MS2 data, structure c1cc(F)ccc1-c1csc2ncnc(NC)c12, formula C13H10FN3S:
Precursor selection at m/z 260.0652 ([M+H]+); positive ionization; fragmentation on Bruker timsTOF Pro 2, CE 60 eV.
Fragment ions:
Mass|abundance|ion
132.038|8|
133.046|22|
145.033|11|
146.043|21|
147.049|14|
148.057|17|
158.041|64|
164.009|11|
165.018|20|
172.056|9|
173.052|100|
183.036|9|
185.052|18|
186.059|27|
190.013|47|
199.068|11|
217.024|22|
218.031|40|
227.008|23|C12H4FN2S+
244.036|28|C12H7FN3S+
Collision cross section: 153.8
